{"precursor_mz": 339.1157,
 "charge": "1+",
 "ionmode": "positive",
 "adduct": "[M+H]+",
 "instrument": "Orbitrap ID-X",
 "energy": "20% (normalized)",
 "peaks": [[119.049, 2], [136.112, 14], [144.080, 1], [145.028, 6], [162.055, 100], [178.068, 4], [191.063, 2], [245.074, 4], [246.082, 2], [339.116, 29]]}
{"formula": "C19H18N2O2S", "smiles": "CCc1cccc(C)c1NC(=S)NC(=O)c1cc2ccccc2o1"}
